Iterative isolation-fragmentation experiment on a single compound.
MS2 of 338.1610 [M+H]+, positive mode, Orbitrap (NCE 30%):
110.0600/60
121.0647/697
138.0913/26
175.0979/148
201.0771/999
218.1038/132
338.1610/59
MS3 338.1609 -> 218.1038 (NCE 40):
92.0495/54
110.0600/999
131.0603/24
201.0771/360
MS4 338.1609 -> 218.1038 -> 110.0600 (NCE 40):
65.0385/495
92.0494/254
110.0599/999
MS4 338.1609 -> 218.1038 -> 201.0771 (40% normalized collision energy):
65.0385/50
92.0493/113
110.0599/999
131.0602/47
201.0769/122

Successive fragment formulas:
C18H20N5O2+ -(C8H8O)-> C10H12N5O+ -(H3N)-> C10H9N4O+
formula	C18H19N5O2
smiles	O=C(NCCc1ccc(O)cc1)Nc1ccn(Cc2ccccn2)n1
